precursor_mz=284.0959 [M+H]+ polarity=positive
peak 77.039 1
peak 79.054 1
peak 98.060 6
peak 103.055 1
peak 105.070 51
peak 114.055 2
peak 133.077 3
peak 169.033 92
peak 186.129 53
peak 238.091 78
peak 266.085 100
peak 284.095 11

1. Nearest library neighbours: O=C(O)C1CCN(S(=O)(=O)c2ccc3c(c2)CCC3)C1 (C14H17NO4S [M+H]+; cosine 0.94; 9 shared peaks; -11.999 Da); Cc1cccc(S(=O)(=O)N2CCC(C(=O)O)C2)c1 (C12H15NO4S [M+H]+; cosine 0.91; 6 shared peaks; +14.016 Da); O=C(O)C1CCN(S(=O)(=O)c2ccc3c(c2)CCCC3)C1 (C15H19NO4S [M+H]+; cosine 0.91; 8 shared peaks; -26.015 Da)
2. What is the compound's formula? C13H17NO4S
3. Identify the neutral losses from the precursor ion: H2O (water) to 266.085; CH2O2 (formic acid (or H2O + CO)) to 238.091
4. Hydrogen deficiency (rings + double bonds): 6
5. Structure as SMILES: Cc1ccc(S(=O)(=O)N2CCC(C(=O)O)C2)cc1C
6. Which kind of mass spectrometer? Bruker timsTOF Pro 2
7. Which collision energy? 20 eV
8. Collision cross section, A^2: 161.0
